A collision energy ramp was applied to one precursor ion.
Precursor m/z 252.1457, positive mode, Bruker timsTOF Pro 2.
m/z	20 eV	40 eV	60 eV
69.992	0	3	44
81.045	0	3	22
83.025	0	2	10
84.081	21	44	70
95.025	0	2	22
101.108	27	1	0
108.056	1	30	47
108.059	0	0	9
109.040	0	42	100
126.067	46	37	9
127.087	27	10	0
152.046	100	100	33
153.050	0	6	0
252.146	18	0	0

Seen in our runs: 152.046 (C6H6N3O2+) tops the low-energy scan, 109.040 (C5H5N2O+) tops the high-energy scan.
adduct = [M+H]+
formula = C11H17N5O2
smiles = C1CNCC(NC(=O)Nc2ccnc(OC)n2)C1
